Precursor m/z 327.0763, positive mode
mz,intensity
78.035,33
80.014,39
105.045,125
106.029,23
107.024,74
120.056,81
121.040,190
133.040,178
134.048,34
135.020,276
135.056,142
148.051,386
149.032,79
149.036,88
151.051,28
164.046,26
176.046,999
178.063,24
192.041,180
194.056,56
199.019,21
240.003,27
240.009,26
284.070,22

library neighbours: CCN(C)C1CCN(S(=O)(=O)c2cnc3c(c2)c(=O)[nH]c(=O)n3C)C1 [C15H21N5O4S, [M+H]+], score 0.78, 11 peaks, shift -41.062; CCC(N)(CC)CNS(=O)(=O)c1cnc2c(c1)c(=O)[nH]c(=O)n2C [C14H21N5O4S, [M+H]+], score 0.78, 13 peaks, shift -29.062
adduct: [M+H]+
formula: C12H14N4O5S
fragments: 176.046 C8H6N3O2+; 148.051 C7H6N3O+; 120.056 C6H6N3+
smiles: Cn1c(=O)[nH]c(=O)c2cc(S(=O)(=O)N3CC(C)(O)C3)cnc21
instrument: Bruker timsTOF Pro 2
collision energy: 40 eV
ccs: 174.8
